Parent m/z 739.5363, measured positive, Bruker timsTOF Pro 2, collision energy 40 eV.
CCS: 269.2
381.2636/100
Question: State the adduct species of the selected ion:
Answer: [2M+Na]+
Question: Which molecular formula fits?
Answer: C21H34N4O
Question: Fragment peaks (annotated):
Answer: 381.2636 C21H34N4NaO+
